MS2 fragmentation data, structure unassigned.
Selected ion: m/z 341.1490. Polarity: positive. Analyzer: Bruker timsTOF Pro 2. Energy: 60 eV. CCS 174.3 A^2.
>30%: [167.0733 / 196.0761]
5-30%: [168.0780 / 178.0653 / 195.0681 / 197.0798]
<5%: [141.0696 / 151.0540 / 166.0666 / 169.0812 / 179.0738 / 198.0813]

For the [M+H]+ case the neutral comes to 341.1490 - 1.0073 = 340.1417 Da.
Accurate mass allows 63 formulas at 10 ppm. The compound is C19H20N2O4 (-1.7 ppm, 11 rings plus double bonds).
Reading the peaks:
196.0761 C13H10NO+, loss of C6H11NO3
195.0681 C13H9NO+, loss of C6H12NO3
178.0653 C13H8N+, loss of C6H13NO4
167.0733 C12H9N+, loss of C7H12NO4
166.0666 C12H8N+, loss of C7H13NO4
On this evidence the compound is 2-{4-[2-(phenylamino)benzoyl]morpholin-2-yl}acetic acid (C19H20N2O4), SMILES O=C(O)CC1CN(C(=O)c2ccccc2Nc2ccccc2)CCO1.
